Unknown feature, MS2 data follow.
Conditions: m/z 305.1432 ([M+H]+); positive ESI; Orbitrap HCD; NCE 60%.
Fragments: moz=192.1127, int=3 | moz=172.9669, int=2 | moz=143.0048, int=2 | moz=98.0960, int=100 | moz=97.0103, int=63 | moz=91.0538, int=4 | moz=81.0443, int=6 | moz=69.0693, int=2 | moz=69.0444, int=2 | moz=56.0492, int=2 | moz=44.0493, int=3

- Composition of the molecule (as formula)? C15H20N4OS
- Candidate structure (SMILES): O=C(NCc1cccs1)N1CCC(Cn2ccnc2)CC1
